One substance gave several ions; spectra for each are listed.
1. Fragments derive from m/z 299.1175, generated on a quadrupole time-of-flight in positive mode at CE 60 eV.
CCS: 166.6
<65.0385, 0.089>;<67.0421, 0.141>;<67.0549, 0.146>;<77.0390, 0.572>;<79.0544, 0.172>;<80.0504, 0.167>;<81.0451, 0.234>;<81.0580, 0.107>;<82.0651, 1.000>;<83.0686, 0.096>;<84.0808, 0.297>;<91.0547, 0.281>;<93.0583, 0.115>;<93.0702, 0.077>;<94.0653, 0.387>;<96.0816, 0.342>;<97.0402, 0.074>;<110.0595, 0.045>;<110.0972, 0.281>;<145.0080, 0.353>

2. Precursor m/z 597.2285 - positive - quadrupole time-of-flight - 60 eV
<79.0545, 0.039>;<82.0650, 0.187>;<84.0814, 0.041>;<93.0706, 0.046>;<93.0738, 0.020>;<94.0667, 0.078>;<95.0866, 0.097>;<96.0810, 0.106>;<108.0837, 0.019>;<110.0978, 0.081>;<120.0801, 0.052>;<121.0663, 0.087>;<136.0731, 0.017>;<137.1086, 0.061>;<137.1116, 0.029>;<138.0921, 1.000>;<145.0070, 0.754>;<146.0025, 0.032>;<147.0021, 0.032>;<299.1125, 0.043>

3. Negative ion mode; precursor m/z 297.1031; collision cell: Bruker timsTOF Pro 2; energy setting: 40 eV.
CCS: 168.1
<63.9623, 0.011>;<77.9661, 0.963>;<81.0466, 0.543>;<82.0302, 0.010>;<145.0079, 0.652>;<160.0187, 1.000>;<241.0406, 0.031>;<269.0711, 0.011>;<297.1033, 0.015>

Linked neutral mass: 298.1102 from 299.1175 as [M+H]+; 298.1106 from 597.2285 as [2M+H]+; 298.1104 from 297.1031 as [M-H]-
formula	C12H18N4O3S
fragments	from the [M-H]- precursor, 241.0406 C8H9N4O3S-; 160.0187 C4H6N3O2S-; 145.0079 C4H5N2O2S-; 81.0466 C4H5N2-; 77.9661 NO2S-
smiles	Cn1cc(S(=O)(=O)NC2CCC(=O)NC23CCC3)cn1
